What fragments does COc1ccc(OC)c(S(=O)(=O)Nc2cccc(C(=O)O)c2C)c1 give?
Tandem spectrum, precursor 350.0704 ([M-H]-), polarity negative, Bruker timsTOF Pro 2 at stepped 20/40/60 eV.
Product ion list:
- mass: 105.0587, ab: 7, label: C7H7N-
- mass: 107.0509, ab: 5, label: C7H7O-
- mass: 120.0217, ab: 2, label: C7H4O2-
- mass: 121.0536, ab: 3, label: C7H7NO-
- mass: 122.0244, ab: 5
- mass: 123.0086, ab: 6
- mass: 137.0608, ab: 9, label: C8H9O2-
- mass: 194.0607, ab: 6
- mass: 201.0227, ab: 55, label: C8H9O4S-
- mass: 212.0721, ab: 7
- mass: 216.0337, ab: 16, label: C8H10NO4S-
- mass: 291.0572, ab: 2, label: C14H13NO4S-
- mass: 306.0806, ab: 9, label: C15H16NO4S-
- mass: 335.0474, ab: 7, label: C15H13NO6S-
- mass: 350.0705, ab: 100, label: C16H16NO6S-
Ion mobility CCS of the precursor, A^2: 177.3
